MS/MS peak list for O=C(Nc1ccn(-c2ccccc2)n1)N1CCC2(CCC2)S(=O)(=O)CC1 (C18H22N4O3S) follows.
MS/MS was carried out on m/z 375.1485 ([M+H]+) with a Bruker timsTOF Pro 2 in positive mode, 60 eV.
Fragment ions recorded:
77.040 13
91.055 11
116.050 21
118.066 19
131.061 15
143.061 38
158.072 14
186.067 100
CCS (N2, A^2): 190.2
